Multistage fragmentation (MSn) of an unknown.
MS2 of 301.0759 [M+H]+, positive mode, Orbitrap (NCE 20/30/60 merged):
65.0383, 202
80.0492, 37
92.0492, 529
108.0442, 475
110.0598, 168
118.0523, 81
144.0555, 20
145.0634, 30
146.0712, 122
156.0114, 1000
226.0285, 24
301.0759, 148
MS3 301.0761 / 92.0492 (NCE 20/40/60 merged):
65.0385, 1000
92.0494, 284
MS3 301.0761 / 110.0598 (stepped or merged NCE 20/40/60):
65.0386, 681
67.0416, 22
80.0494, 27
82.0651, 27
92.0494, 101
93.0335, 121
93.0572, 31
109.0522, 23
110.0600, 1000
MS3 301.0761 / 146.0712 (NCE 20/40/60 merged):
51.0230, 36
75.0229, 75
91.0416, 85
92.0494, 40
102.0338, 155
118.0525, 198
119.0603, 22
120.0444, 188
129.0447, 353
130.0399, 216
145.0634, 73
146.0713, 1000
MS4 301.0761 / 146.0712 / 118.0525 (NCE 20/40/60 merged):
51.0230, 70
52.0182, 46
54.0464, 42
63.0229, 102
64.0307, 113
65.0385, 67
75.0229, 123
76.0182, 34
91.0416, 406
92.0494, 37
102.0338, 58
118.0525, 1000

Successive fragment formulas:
C14H13N4O2S+, minus C8H7N3O2S gives C6H6N+
C14H13N4O2S+, minus C6H5NO2S gives C8H8N3+, minus CH2N gives C7H6N2+
FORMULA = C14H12N4O2S
NAME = sulfaquinoxaline
SMILES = Nc1ccc(S(=O)(=O)Nc2cnc3ccccc3n2)cc1
